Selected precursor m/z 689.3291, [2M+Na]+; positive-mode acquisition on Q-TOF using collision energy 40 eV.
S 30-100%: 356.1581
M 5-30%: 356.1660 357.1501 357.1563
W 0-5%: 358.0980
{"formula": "C17H23N3O4", "fragments": "356.1581 C17H23N3NaO4+"}
